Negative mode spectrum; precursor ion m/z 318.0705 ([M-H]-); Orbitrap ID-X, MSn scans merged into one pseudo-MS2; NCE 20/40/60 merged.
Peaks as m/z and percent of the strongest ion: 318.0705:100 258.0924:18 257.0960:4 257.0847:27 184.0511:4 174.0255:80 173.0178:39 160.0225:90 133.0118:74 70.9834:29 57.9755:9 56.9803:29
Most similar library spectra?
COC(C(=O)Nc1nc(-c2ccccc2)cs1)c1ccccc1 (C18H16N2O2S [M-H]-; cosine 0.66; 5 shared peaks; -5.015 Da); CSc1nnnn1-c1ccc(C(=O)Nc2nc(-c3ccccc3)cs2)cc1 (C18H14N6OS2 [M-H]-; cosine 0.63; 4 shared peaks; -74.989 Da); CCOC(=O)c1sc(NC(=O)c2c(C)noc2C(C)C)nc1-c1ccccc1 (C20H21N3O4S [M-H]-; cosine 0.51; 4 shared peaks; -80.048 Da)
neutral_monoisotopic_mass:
319.0779
Molecular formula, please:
C18H13N3OS
Main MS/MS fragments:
160.0225 C9H6NS-
Structure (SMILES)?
O=c1cc(-c2ccccc2)[nH]n1-c1nc(-c2ccccc2)cs1
